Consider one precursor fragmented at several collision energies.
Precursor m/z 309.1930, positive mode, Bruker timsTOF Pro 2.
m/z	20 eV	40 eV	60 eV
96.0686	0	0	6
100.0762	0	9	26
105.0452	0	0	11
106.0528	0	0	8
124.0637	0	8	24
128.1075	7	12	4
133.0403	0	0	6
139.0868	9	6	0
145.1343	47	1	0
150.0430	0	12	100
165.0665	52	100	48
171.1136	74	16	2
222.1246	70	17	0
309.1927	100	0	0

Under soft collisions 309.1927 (C15H25N4O3+) leads; under hard collisions 150.0430 (C7H6N2O2+) leads.
Adduct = [M+H]+
Fragments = 222.1246 C11H16N3O2+, 171.1136 C8H15N2O2+, 165.0665 C8H9N2O2+, 150.0430 C7H6N2O2+, 145.1343 C7H17N2O+, 128.1075 C7H14NO+, 124.0637 C6H8N2O+, 105.0452 C6H5N2+
Formula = C15H24N4O3
Smiles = COc1ncc(C)cc1NC(=O)NCCCN1CCOCC1
